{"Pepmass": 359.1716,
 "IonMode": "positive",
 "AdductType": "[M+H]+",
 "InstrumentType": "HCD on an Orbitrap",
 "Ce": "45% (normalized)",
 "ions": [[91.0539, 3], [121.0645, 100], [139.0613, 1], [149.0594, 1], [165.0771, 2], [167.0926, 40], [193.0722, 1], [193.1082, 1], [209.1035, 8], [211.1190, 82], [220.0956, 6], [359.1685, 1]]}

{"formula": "C18H22N4O4", "smiles": "COc1cccc(CC(=O)Nc2cnn(C)c(=O)c2N2CCOCC2)c1"}
